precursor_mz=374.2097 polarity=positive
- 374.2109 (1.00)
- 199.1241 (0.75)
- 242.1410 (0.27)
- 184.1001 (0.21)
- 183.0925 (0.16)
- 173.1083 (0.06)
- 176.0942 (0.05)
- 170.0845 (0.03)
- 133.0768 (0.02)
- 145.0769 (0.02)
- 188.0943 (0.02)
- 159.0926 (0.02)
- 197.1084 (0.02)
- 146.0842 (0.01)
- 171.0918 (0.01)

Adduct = [M+H]+
Formula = C21H23N7
Smiles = Cc1ccc2[nH]c(C3CCCN(c4ncnc5c4ncn5C4CC4)C3)nc2c1
Instrument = Bruker timsTOF Pro 2
Collision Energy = stepped 20/40/60 eV
Ccs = 192.2
